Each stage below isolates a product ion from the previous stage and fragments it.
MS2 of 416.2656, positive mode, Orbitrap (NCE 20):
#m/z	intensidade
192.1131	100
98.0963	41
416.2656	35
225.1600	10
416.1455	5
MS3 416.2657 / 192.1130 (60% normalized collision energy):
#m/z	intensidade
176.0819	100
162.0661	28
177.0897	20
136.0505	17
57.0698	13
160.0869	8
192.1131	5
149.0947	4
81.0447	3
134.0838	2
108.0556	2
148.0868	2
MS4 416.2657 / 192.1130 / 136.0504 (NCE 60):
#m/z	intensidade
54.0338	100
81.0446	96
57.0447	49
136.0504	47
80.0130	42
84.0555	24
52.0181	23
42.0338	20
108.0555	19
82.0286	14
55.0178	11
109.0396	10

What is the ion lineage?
C22H34N5O3+, minus C12H20N2O2 gives C10H14N3O+, minus C4H8 gives C6H6N3O+
Adduct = [M+H]+
Formula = C22H33N5O3
Smiles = CC(C)(C)c1cn2nc(OCC3CCN(C(=O)NC4CCOCC4)CC3)ccc2n1
